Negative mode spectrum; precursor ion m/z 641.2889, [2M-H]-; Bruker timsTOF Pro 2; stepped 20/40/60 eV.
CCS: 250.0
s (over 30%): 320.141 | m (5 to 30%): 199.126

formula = C19H19N3O2
precursor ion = C38H37N6O4-
smiles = O=C(c1cccnc1O)N1CCC(c2c[nH]c3ccccc23)CC1
